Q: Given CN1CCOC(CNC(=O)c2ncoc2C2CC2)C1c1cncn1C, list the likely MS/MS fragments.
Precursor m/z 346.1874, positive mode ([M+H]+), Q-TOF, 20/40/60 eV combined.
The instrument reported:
112.076 ... 100
125.072 ... 71
346.188 ... 62
182.130 ... 39
289.130 ... 33
136.040 ... 20
194.130 ... 15
96.069 ... 11
109.077 ... 10
108.045 ... 9
83.061 ... 8
95.061 ... 8
137.072 ... 8
250.119 ... 5
80.050 ... 4
96.045 ... 4
CCS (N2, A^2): 179.8
